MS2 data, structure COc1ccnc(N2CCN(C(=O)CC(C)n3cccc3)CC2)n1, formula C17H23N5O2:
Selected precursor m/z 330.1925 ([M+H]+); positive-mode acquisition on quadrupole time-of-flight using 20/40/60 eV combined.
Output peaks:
330.193 → 100, 94.065 → 84, 152.082 → 41, 195.124 → 32, 221.104 → 12, 263.151 → 9, 78.034 → 7, 178.098 → 7, 109.040 → 6, 179.094 → 5, 136.076 → 5, 93.058 → 3
CCS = 172.9
